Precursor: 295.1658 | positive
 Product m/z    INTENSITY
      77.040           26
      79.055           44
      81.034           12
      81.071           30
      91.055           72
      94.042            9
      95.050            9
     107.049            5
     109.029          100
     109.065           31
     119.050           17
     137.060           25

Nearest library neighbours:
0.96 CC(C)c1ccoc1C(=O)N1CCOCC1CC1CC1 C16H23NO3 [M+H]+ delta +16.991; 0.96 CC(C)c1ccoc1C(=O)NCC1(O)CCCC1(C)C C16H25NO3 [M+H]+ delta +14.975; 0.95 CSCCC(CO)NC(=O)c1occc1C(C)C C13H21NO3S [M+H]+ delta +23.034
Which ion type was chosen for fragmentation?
[M+H]+
What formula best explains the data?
C15H22N2O4
Q: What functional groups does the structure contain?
amide, morpholine, furan
Canonical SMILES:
CC(=O)NCC1CN(C(=O)c2occc2C(C)C)CCO1
Instrument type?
Bruker timsTOF Pro 2
Energy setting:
60 eV
CCS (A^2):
167.7
